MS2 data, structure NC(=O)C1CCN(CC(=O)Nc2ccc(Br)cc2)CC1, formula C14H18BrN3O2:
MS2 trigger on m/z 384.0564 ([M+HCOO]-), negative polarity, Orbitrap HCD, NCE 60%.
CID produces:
41.998 <0.079> | 44.998 <0.325> | 78.919 <1.000> | 139.088 <0.062> | 169.961 <0.623> | 226.983 <0.031>
